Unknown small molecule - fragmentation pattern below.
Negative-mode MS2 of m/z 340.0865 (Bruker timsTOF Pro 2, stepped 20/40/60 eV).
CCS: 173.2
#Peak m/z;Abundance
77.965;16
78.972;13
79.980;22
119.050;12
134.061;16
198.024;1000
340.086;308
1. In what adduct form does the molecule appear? [M-H]-
2. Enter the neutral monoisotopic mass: 341.0933
3. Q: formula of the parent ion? C15H18NO6S-
4. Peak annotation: 198.024 C8H8NO3S-
5. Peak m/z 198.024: C8H8NO3S-
6. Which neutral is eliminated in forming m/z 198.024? C7H10O3
7. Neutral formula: C15H19NO6S
8. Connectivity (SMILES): O=C(O)C1(CNS(=O)(=O)c2ccc3c(c2)CCO3)CCOCC1
